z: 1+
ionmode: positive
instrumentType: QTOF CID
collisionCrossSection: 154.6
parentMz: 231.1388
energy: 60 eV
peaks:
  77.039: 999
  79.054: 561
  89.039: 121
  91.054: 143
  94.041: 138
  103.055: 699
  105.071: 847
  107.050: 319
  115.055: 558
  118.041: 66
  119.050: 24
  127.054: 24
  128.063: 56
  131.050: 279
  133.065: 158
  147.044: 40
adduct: [M+H-H2O]+
neutral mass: 248.1412
fragments: 105.071 C8H9+, 103.055 C8H7+, 77.039 C6H5+
formula: C15H20O3
smiles: O(CC(C)C)c1ccc(C2(C(=O)O)CCC2)cc1
name: 1-[4-(2-methylpropoxy)phenyl]cyclobutane-1-carboxylic acid
